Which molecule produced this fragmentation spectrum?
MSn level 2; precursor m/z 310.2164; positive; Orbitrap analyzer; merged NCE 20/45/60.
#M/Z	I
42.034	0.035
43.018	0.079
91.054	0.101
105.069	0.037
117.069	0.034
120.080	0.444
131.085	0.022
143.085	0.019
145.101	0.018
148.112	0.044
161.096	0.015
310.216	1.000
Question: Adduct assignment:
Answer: [M+H]+
Question: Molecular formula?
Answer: C21H27NO
Question: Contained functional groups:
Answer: alcohol, tertiary amine, benzene ring, piperidine
Question: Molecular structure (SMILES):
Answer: CC1C(c2ccccc2)N(C)C(c2ccccc2)C(C)C1(C)O
Question: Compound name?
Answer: 1,3,4,5-tetramethyl-2,6-diphenylpiperidin-4-ol
